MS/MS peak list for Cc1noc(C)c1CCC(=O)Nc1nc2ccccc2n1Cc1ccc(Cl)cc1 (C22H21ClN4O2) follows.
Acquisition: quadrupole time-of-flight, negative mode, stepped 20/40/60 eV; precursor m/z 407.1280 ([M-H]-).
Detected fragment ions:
Intense (> 30 %): m/z 407.128 [C22H20ClN4O2-],256.066 [C14H11ClN3-],131.049
Moderate (5–30 %): m/z 158.036 [C8H4N3O-]
Faint (≤ 5 %): m/z 144.056 [C8H6N3-],83.051
CCS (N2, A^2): 200.3
